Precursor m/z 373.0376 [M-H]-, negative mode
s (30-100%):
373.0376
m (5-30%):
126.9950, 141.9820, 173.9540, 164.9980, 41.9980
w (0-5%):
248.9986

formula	C13H15ClN4O5S
fragments	248.9986 C9H10ClO4S-, 126.9950 C6H4ClO-, 41.9980 CNO-
diagnostic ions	41.9980 = cyanate
rdbe	8
smiles	COCCOc1ccc(Cl)cc1S(=O)(=O)NC(=O)c1cnnn1C
instrument	Orbitrap ID-X
collision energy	NCE 20/45/60 merged
